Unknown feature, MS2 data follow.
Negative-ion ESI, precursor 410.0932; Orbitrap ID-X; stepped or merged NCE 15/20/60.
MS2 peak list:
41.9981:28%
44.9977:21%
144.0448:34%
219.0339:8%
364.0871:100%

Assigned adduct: [M+HCOO]-. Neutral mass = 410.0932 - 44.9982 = 365.0950 Da.
Formula: C18H15N5O2S, +1.0 ppm, RDBE 14 (one of 56 candidates at 5 ppm).
Fragment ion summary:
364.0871 C18H14N5O2S-, loss of formic acid from the adduct (CH2O2)
219.0339 C9H7N4OS-, loss of C10H9NO3
41.9981 CNO-, loss of C18H16N4O3S; cyanate
Substructure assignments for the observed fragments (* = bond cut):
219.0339 *NC(=O)Cc1csc(-c2ncccn2)n1
The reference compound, O=C(Cc1csc(-c2ncccn2)n1)NCc1ccc2c(c1)CC(=O)N2, has the formula C18H15N5O2S.
